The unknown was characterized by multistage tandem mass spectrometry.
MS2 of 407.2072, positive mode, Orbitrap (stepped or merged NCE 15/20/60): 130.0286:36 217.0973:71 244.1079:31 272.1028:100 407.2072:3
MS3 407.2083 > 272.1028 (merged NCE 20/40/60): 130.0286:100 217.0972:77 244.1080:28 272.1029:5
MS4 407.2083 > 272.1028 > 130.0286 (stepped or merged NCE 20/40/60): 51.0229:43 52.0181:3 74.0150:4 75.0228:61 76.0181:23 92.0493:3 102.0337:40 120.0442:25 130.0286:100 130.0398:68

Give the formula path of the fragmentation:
C23H27N4O3+ -(C9H13N)-> C14H14N3O3+ -(C6H10N2O2)-> C8H4NO+
- Which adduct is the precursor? [M+H]+
- Which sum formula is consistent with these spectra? C23H26N4O3
- Compound: N-(2-ETHYL-6-METHYLPHENYL)-2-[4-(MORPHOLIN-4-YL)-1-OXO-1,2-DIHYDROPHTHALAZIN-2-YL]ACETAMIDE
- Deduced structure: c12ccccc1c(=O)n(CC(=O)Nc1c(C)cccc1CC)nc2N1CCOCC1
